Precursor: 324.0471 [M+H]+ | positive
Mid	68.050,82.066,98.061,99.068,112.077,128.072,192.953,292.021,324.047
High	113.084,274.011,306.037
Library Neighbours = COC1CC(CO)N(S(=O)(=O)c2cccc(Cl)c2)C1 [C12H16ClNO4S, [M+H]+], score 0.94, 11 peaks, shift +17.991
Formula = C12H15ClFNO4S
Neutral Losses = H2O (water) to 306.037; CH4O (methanol) to 292.021
Groups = alcohol; methoxy; sulfonamide; benzene ring; pyrrolidine; aryl fluoride; aryl chloride
Smiles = COC1CC(CO)N(S(=O)(=O)c2ccc(F)cc2Cl)C1
Instrument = Bruker timsTOF Pro 2
Collision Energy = 20 eV
Ccs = 159.3
